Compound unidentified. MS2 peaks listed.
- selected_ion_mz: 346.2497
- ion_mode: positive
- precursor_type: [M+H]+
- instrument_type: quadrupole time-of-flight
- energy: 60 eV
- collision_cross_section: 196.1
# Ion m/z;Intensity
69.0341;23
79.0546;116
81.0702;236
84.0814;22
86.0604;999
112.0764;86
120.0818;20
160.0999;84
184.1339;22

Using [M+H]+, the arithmetic 346.2497 - 1.0073 gives 345.2424 Da for M.
Mass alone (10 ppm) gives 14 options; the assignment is C20H31N3O2, error +2.3 ppm, RDBE 7.
My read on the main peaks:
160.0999 C10H12N2+, loss of C10H20NO2
112.0764 C6H10NO+, loss of C14H22N2O
86.0604 C4H8NO+, loss of C16H24N2O
81.0702 C6H9+, loss of C14H23N3O2
79.0546 C6H7+, loss of C14H25N3O2
Bond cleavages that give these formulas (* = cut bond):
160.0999 *N1CCN(c2ccccc2)CC1
112.0764 *NC1CCC(O)CC1
86.0604 *CCCC(=O)N*
81.0702 *C1CCC(*)CC1
What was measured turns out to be N1(CCCC(=O)NC2CCC(O)CC2)CCN(c2ccccc2)CC1, i.e. C20H31N3O2.
